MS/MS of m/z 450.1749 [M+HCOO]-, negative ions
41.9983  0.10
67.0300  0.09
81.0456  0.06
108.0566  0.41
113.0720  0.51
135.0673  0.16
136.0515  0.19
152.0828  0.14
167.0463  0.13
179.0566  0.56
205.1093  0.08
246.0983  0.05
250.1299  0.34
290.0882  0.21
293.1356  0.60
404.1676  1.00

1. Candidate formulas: C20H30F3NS2 (-1.2 ppm), C16H31Cl2F2N3O2 (+1.4 ppm), C17H23N7O5 (+1.6 ppm), C22H26ClF2N3 (-4.0 ppm); 52 CHNOPSFCl formulas within 5 ppm
2. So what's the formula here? C17H23N7O5
3. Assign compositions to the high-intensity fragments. 404.1676 C17H22N7O5-; 113.0720 C5H9N2O-; 108.0566 C5H6N3-
4. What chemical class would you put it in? Carboxylic acids and derivatives / Amino acids, peptides, and analogues
5. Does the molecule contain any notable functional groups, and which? amide, imide, urea, pyrrolidine, imidazole
6. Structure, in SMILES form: C(Cc1cnc[nH]1)(NC(=O)C1CC(=O)N(C)C(=O)N1)C(=O)N1CCCC1C(N)=O
7. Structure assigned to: Taltirelin
8. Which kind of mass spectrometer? Orbitrap ID-X, MSn scans merged into one pseudo-MS2
9. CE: stepped or merged NCE 15/20/40/60
